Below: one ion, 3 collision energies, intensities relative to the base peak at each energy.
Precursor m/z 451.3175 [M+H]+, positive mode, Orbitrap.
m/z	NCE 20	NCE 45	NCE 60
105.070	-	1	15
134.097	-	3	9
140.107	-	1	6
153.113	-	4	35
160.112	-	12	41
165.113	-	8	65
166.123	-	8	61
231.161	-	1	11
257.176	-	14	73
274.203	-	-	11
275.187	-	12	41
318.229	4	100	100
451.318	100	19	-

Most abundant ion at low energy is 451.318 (C26H39N6O+); at high energy it is 318.229 (C17H28N5O+).
fragments: 318.229 C17H28N5O+; 275.187 C15H23N4O+; 274.203 C15H24N5+; 257.176 C15H21N4+; 231.161 C13H19N4+; 166.123 C10H16NO+; 165.113 C8H13N4+; 160.112 C11H14N+
formula: C26H38N6O
smiles: CCCNc1cc(N2CCC(CCC(=O)NCCN3CCc4ccccc4C3)CC2)ncn1
name: 3-{1-[6-(PROPYLAMINO)PYRIMIDIN-4-YL]PIPERIDIN-4-YL}-N-[2-(1,2,3,4-TETRAHYDROISOQUINOLIN-2-YL)ETHYL]PROPANAMIDE
